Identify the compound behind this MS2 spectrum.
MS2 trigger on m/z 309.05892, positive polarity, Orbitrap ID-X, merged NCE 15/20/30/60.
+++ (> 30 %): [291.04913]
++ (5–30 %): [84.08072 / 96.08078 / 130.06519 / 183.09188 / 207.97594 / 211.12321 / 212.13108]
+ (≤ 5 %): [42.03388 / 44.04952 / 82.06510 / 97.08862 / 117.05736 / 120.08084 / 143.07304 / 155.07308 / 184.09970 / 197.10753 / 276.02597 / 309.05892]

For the [M+H]+ case the neutral comes to 309.05892 - 1.0073 = 308.0516 Da.
Elemental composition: C14H17BrN2O, -2.5 ppm, RDBE 7.
Formulas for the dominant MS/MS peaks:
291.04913 C14H16BrN2+, loss of water (H2O)
207.97594 C9H7BrN+, loss of C5H11NO
130.06519 C9H8N+, loss of C5H10BrNO; indolylmethyl (quinolinium)
96.08078 C6H10N+, loss of C8H8BrNO
84.08072 C5H10N+, loss of C9H8BrNO
Here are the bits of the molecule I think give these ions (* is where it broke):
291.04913 *C(c1c[nH]c2ccc(Br)cc12)C1CCCN1C
207.97594 *C(*)c1c[nH]c2ccc(Br)cc12
96.08078 *C(*)C1CCCN1C
84.08072 *C1CCCN1C
Candidate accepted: CN1CCCC1C(O)c1c[nH]c2ccc(Br)cc12, C14H17BrN2O.
Any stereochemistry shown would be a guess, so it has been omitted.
